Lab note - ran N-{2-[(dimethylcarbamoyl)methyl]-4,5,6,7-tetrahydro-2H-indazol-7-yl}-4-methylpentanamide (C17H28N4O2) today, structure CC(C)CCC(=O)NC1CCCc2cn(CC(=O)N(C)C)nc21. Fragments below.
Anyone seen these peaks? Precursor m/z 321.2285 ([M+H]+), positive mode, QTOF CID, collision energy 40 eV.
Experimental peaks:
206.129 100 C11H16N3O+
133.076 84 C8H9N2+
86.060 9 C4H8NO+
135.092 9 C8H11N2+
106.065 4 C7H8N+
161.072 3 C9H9N2O+
79.054 2 C6H7+
